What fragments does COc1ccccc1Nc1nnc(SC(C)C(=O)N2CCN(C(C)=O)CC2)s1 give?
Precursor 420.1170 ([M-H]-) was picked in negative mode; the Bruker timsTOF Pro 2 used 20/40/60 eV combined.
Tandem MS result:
237.004 100
420.118 23 C18H22N5O3S2-
132.033 17
147.056 10 C8H7N2O-
174.013 7 C8H4N3S-
205.985 7 C8H4N3S2-
89.948 4
204.023 4
172.051 2
239.000 2
Ion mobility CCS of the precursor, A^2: 198.1
